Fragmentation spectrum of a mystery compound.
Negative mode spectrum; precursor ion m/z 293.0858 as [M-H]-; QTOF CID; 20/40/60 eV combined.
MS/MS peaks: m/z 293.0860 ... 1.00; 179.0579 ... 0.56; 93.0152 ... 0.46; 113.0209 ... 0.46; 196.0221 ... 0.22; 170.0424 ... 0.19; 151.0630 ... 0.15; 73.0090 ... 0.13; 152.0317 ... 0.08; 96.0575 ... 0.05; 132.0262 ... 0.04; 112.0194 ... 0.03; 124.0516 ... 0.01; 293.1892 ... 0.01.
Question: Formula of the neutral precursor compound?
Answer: C13H12F2N4O2
Question: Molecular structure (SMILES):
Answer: c1(F)cc(F)cc(C(=O)NCC(=O)Nc2cnn(C)c2)c1
